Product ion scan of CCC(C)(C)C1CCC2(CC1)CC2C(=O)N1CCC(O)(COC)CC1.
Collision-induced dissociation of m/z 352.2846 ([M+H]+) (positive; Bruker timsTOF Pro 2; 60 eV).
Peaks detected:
strong (>30%): 79.055 [C6H7+] 91.055 [C7H7+] 96.082 [C6H10N+] 105.071 [C8H9+]
medium (5-30%): 81.071 [C6H9+] 93.071 [C7H9+] 95.087 [C7H11+] 107.086 [C8H11+]
